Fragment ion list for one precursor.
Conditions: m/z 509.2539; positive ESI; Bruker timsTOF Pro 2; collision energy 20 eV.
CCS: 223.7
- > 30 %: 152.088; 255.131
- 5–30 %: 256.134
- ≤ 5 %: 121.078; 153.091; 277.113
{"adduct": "[2M+H]+", "neutral_mass": "254.1231", "precursor_ion": "C26H33F4N4O2+", "fragments": "255.131 C13H17F2N2O+, 152.088 C9H11FN+", "formula": "C13H16F2N2O", "rdbe": "6", "groups": "urea, benzene ring, aryl fluoride", "smiles": "O=C(NCCCF)NC1CC1c1cccc(F)c1"}
